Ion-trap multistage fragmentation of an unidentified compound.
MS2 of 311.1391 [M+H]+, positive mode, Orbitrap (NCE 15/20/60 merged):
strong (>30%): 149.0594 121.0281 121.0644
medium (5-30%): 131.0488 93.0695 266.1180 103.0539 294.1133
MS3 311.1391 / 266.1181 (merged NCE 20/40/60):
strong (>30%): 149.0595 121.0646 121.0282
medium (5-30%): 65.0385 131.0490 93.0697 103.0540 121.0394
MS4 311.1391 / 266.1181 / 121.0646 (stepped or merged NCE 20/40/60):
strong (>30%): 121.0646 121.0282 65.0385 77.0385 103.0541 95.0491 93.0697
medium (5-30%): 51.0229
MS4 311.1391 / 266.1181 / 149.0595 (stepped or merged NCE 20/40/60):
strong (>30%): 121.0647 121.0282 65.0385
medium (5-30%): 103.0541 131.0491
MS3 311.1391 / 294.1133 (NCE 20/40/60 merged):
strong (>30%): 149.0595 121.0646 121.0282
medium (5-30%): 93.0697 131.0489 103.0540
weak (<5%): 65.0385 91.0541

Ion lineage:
C18H19N2O3+, minus CH3NO gives C17H16NO2+, minus C9H7NO gives C8H9O+
C18H19N2O3+, minus CH3NO gives C17H16NO2+, minus C8H7N gives C9H9O2+
C18H19N2O3+, minus H3N gives C18H16NO3+
{"formula": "C18H18N2O3", "smiles": "CCOc1ccccc1C(=O)N1c2ccccc2CC1C(N)=O"}
